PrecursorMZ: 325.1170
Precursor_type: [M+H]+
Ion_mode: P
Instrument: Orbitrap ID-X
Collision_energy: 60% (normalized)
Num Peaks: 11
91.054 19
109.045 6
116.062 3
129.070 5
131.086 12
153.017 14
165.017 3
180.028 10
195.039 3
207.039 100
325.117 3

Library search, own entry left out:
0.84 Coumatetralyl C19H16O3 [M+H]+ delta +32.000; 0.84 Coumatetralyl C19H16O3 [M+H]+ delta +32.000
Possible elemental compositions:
C13H16F4N2O3 (+0.1 ppm), C19H17FN2S (+0.2 ppm), C10H21Cl2F3N4 (+0.6 ppm), C11H21FN4O2S2 (+2.2 ppm); 32 CHNOPSFCl formulas within 5 ppm
Q: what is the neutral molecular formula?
C19H17FN2S
Assigned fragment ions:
207.039 C10H8FN2S+, 180.028 C9H7FNS+, 131.086 C10H11+, 109.045 C7H6F+, 91.054 C7H7+
Anyone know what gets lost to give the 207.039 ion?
C9H10
What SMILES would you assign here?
Fc1ccc(-c2csc(N3CCC(c4ccccc4)C3)n2)cc1
Annotated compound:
4-(4-fluorophenyl)-2-(3-phenylpyrrolidin-1-yl)-1,3-thiazole
